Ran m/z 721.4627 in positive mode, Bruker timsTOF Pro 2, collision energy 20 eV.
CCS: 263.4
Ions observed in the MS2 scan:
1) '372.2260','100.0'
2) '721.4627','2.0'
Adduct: [2M+Na]+
Formula: C19H31N3O3
Fragments: 372.2260 C19H31N3NaO3+
